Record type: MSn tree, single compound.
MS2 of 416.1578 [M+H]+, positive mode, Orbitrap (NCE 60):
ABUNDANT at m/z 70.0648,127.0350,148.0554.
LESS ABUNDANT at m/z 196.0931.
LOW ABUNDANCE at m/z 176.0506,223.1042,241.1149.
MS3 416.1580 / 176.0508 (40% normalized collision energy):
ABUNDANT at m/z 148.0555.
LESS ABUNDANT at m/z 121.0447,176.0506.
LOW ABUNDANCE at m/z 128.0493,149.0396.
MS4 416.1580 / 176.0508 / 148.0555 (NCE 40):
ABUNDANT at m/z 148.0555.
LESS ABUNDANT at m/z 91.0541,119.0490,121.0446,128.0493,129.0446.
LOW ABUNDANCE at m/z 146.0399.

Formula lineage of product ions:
C22H21F3N3O2+, minus C12H14F2N2O gives C10H7FNO+, minus CO gives C9H7FN+
formula	C22H20F3N3O2
smiles	O=C(Cc1c[nH]c2ccc(F)cc12)NC1CCCN(Cc2ccc(F)cc2F)C1=O
